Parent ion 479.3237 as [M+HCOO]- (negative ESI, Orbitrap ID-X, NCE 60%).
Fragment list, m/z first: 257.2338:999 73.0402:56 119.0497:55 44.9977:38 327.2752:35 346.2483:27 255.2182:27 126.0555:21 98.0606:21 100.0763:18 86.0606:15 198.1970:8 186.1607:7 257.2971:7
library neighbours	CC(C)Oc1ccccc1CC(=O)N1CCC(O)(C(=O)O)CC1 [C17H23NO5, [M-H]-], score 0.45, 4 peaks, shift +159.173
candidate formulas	C24H42N4O3 (-0.4 ppm), C17H39FN10O2 (+3.1 ppm), C24H45ClF2N2 (+3.6 ppm); 12 CHNOPSFCl formulas within 5 ppm
formula	C24H42N4O3
precursor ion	C25H43N4O5-
rdbe	6
class	Amino acids, peptides, and analogues
smiles	CCCC(=O)NC(Cc1ccc(O)cc1)C(=O)NCCCCCCCNCCCCN
name	Philanthotoxin-74
